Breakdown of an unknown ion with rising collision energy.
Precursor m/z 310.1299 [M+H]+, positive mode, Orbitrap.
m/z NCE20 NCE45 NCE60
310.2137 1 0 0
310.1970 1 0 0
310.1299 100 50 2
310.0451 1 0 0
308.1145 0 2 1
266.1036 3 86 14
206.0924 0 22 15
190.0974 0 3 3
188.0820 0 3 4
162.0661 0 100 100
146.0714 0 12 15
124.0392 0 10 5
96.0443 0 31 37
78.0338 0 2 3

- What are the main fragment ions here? 266.1036 C14H12N5O+
- What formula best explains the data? C16H15N5O2
- Please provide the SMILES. c1ccc(-c2nc(-c3ccnc(N4CCOCC4)c3)no2)nc1
- Compound: 4-{4-[5-(PYRIDIN-2-YL)-1,2,4-OXADIAZOL-3-YL]PYRIDIN-2-YL}MORPHOLINE
